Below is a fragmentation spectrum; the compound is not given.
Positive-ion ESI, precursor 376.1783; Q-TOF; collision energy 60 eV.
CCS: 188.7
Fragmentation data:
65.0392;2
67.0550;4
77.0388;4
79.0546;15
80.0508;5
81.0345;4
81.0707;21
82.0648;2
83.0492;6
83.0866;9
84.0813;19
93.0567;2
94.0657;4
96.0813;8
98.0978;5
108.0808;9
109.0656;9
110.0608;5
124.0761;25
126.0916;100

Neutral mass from [M+H]+: 376.1783 - 1.0073 = 375.1710 Da.
Mass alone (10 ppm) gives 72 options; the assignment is C18H22FN5O3, error +0.9 ppm, RDBE 10.
Breaking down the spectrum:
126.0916 C7H12NO+, loss of C11H11FN4O2
124.0761 C7H10NO+, loss of C11H13FN4O2
84.0813 C5H10N+, loss of C13H13FN4O3; tetrahydropyridinium (piperidine type)
81.0707 C6H9+, loss of C12H14FN5O3
79.0546 C6H7+, loss of C12H16FN5O3
Proposed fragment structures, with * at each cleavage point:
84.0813 *C1CCCN(*)C1
79.0546 *c1cccc(*)c1
Annotation: CC(NC(=O)N1CCCC(CC(N)=O)C1)c1nc(-c2cccc(F)c2)no1, C18H22FN5O3
